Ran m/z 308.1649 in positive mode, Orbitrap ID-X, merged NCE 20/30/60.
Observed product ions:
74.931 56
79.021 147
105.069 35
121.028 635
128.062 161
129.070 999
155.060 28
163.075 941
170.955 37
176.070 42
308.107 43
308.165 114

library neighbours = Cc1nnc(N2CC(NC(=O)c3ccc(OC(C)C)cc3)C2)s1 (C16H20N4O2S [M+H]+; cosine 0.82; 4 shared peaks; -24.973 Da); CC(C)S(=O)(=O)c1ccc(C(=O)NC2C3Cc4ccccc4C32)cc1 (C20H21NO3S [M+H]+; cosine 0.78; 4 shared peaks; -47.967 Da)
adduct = [M+H-H2O]+
formula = C20H23NO3
precursor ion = C20H22NO2+
groups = amide; alcohol; benzene ring
smiles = CC(C)Oc1ccc(C(=O)NCC2(O)Cc3ccccc3C2)cc1
